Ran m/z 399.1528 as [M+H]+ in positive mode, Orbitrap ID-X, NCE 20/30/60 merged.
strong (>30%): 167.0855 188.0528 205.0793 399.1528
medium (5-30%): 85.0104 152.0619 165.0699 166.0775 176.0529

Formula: C25H22N2OS
Smiles: O=C(NCCc1csc(-c2ccccc2)n1)C(c1ccccc1)c1ccccc1
